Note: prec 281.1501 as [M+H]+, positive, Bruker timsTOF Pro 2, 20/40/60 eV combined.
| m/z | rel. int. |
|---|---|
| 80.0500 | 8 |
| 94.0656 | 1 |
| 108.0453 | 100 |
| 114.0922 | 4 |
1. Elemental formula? C14H20N2O4
2. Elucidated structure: Cn1cccc1C(=O)N(CCC(=O)O)C1CCOCC1
